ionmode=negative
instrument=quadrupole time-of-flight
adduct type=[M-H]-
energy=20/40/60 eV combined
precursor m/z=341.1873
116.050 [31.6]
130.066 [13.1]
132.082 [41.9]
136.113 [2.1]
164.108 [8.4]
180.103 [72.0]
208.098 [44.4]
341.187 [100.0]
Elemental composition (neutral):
C20H26N2O3
IHD?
9
Key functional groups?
carboxylic acid, amide, tertiary amine, benzene ring, pyrrolidine
Tentative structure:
CC1Cc2ccccc2N1C(=O)CN1C(C(=O)O)CC2CCCCC21
Which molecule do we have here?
1-[2-(2-methyl-2,3-dihydro-1H-indol-1-yl)-2-oxoethyl]-octahydro-1H-indole-2-carboxylic acid
